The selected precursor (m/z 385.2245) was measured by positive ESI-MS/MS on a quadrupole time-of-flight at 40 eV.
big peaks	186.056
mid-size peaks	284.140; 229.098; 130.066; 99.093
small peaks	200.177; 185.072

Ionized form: [M+H]+
Formulas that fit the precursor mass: C21H28N4O3 (+2.8 ppm), C19H30F2N4S (+3.4 ppm), C14H33FN6OS2 (+8.1 ppm), C18H30ClFN6 (-8.4 ppm), C20H33ClF4 (-9.0 ppm); 56 CHNOPSFCl formulas within 10 ppm
Molecular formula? C21H28N4O3
Suggested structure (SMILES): N1(CC(=O)NC(C)CC)CCN(C(=O)c2c(O)nc3ccccc3c2C)CC1
